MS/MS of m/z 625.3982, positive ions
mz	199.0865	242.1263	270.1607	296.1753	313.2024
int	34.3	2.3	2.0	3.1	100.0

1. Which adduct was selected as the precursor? [2M+H]+
2. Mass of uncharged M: 312.1950
3. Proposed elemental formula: C18H24N4O
4. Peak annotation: 313.2024 C18H25N4O+, 296.1753 C18H22N3O+, 199.0865 C12H11N2O+
5. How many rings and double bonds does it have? 9
6. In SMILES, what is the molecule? Cc1cc(C)n(-c2ccc(C(=O)N3CCNC(C)(C)C3)cc2)n1
7. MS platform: Bruker timsTOF Pro 2
8. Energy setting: 60 eV
9. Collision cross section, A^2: 257.1
